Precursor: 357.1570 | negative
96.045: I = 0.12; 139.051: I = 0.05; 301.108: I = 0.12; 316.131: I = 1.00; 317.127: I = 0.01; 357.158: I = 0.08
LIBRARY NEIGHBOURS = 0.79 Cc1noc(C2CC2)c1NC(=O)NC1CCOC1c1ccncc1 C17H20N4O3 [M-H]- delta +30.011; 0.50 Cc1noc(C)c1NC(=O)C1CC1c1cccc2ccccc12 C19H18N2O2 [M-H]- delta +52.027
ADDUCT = [M-H]-
FORMULA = C18H22N4O4
SMILES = COc1ccc(C2OCCC2NC(=O)Nc2c(C)noc2C2CC2)cn1
NAME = rac-1-(5-cyclopropyl-3-methyl-1,2-oxazol-4-yl)-3-[(2R,3S)-2-(6-methoxypyridin-3-yl)oxolan-3-yl]urea
INSTRUMENT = Bruker timsTOF Pro 2
COLLISION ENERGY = stepped 20/40/60 eV
CCS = 200.7
